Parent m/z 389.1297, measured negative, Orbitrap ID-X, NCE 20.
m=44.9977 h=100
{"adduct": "[M+HCOO]-", "neutral_mass": "344.1307", "candidate_formulas": "C12H23F2N2O5P (+0.7 ppm), C11H19F3N4O5 (+2.2 ppm), C17H20N4O2S (+2.3 ppm), C16H22ClFN2O3 (+3.5 ppm); 35 CHNOPSFCl formulas within 5 ppm", "formula": "C17H20N4O2S", "precursor_ion": "C18H21N4O4S-", "smiles": "CS(=O)(=O)C1CCN(c2nc(-c3cccnc3)nc3c2CCC3)C1"}
